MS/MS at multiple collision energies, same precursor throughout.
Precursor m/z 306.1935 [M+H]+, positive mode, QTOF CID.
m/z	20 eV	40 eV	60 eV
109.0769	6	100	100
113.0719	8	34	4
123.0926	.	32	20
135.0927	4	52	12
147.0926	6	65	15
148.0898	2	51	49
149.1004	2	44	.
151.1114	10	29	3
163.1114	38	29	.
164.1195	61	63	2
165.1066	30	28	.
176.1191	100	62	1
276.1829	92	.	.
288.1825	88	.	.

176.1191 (C10H14N3+) is most intense at low collision energy but is overtaken by 109.0769 (C6H9N2+) at high collision energy.
Q: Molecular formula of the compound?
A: C15H23N5O2
Q: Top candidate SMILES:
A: Cc1c(C2OCCC2NCc2nnc(C(C)C)o2)cnn1C
